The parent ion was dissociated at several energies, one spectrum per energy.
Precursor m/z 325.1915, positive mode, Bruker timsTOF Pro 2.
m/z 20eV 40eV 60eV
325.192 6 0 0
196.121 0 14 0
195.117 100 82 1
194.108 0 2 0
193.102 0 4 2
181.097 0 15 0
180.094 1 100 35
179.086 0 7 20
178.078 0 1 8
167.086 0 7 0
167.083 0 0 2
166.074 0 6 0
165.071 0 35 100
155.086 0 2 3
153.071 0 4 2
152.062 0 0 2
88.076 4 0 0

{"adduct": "[M+H]+", "fragments": "195.117 C15H15+, 180.094 C14H12+, 179.086 C14H11+", "formula": "C20H24N2O2", "name": "N-[bis(3-methylphenyl)methyl]-2-(hydroxymethyl)azetidine-1-carboxamide", "smiles": "Cc1cccc(C(NC(=O)N2CCC2CO)c2cccc(C)c2)c1"}
